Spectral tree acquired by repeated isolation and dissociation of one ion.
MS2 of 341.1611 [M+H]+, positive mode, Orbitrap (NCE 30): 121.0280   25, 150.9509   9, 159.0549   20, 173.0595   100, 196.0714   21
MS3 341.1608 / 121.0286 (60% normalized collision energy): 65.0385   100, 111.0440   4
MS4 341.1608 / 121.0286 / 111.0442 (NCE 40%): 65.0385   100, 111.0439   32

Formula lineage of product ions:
C18H21N4O3+, minus C11H16N4O gives C7H5O2+
Q: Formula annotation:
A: C18H20N4O3
Q: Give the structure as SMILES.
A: C#CCCOc1ccc(C(=O)Nc2c(C(N)=O)n[nH]c2C(C)C)cc1
